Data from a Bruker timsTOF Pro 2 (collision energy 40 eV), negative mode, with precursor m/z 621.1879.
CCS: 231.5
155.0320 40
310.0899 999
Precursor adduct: [2M-H]-. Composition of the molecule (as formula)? C15H15F2NO4. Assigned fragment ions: 310.0899 C15H14F2NO4-. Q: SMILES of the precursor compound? C1(c2ccc(F)c(F)c2)CN(C(=O)C2CC2C(=O)O)CCO1.
